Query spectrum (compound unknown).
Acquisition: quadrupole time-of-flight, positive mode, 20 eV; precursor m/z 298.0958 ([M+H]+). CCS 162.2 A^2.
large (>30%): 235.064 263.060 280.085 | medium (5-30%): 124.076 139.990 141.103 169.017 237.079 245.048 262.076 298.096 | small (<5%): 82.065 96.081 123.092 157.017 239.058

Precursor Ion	C13H17ClN3O3+
Neutral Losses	H2O (water) to 280.085
Formula	C13H16ClN3O3
Groups	amide; alcohol; pyridine; piperidine; aryl chloride
Name	2-[1-(5-chloropyridine-2-carbonyl)-3-hydroxypiperidin-3-yl]acetamide
Smiles	c1nc(C(=O)N2CCCC(O)(CC(N)=O)C2)ccc1Cl
